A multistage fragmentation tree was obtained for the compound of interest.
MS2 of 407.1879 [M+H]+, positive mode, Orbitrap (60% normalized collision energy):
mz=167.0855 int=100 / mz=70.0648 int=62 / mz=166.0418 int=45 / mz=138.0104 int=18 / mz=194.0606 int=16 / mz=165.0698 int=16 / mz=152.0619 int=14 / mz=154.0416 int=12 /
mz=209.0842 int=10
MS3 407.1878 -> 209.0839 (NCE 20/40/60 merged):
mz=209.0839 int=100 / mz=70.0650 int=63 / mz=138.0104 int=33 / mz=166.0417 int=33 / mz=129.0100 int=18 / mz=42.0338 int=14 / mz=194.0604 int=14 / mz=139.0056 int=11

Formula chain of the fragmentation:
C25H28ClN2O+ -(C14H14O)-> C11H14ClN2+
{"formula": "C25H27ClN2O", "class": "Benzenoids > Benzene and substituted derivatives > Diphenylmethanes", "smiles": "c1ccc(C(c2ccccc2)C(O)CN2CCN(c3cccc(Cl)c3)CC2)cc1"}
